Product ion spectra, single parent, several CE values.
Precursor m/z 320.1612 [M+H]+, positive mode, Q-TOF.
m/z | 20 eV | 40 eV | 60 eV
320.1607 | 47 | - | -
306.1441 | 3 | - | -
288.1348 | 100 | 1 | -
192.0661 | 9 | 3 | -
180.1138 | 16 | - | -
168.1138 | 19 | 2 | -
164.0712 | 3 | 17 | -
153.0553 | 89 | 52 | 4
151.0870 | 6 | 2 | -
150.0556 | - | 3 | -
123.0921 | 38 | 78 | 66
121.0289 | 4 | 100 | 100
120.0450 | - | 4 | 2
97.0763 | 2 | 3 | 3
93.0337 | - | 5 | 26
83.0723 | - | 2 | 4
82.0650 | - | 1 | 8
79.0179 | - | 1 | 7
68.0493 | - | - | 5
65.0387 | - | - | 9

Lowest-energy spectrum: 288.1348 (C15H18N3O3+) on top. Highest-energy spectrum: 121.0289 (C7H5O2+) on top.
1. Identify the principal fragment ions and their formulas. 288.1348 C15H18N3O3+; 180.1138 C9H14N3O+; 168.1138 C8H14N3O+; 164.0712 C9H10NO2+; 153.0553 C8H9O3+; 123.0921 C7H11N2+; 121.0289 C7H5O2+; 93.0337 C6H5O+
2. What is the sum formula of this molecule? C16H21N3O4
3. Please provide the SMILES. COC(=O)c1cc(CNC(=O)C(C)c2c(C)n[nH]c2C)oc1C
